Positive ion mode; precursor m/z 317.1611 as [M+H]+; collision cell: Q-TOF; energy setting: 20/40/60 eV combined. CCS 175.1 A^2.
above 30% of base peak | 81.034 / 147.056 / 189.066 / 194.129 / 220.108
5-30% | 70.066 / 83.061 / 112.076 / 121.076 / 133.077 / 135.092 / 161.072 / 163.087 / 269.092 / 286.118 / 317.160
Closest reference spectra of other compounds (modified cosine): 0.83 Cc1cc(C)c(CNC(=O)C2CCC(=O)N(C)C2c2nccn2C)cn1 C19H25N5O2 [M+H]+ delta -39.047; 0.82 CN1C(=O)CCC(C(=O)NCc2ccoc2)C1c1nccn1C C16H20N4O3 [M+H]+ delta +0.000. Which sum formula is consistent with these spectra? C16H20N4O3. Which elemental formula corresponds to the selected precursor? C16H21N4O3+. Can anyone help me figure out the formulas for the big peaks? 220.108 C11H14N3O2+, 194.129 C10H16N3O+, 189.066 C10H9N2O2+, 147.056 C8H7N2O+, 81.034 C5H5O+. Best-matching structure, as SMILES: CN1C(=O)CCC(C(=O)NCc2ccco2)C1c1ccnn1C.
